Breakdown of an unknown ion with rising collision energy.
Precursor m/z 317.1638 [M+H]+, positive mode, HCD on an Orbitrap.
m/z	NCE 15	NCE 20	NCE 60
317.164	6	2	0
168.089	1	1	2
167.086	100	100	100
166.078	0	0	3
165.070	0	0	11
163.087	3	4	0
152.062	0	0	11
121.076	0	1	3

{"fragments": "167.086 C13H11+; 165.070 C13H9+; 152.062 C12H8+", "formula": "C21H20N2O", "smiles": "CC(=O)Nc1ccc(NCc2ccc(-c3ccccc3)cc2)cc1"}
